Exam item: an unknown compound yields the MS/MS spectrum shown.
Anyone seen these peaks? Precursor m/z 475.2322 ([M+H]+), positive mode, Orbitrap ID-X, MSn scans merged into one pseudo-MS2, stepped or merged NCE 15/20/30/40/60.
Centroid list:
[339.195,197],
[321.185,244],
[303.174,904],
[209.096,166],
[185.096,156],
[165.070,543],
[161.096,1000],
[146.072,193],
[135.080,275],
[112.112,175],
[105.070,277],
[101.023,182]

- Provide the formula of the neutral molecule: C26H34O8
- Which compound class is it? Lipids and lipid-like molecules > Steroids and steroid derivatives > Pregnane steroids
- Structure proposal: CC1CC2C(C(O)CC3(C)C2CCC3(O)C(=O)COC(=O)CCC(=O)O)C2(C)C=CC(=O)C=C12
- Record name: Methylprednisolone hemisuccinate
